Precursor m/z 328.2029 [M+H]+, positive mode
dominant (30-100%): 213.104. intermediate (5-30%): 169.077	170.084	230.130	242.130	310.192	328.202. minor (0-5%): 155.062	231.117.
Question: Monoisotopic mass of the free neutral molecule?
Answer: 327.1947
Question: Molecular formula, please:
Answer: C19H25N3O2
Question: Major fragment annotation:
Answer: 310.192 C19H24N3O+; 242.130 C14H16N3O+; 230.130 C13H16N3O+; 213.104 C13H13N2O+; 170.084 C11H10N2+; 169.077 C11H9N2+
Question: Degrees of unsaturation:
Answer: 9
Question: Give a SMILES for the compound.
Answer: N1(C(=O)c2cc(C)n(-c3cc(C)cc(C)c3)n2)CCC(C)(O)CC1
Question: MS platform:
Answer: Bruker timsTOF Pro 2
Question: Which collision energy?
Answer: 20/40/60 eV combined
Question: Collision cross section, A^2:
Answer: 188.5
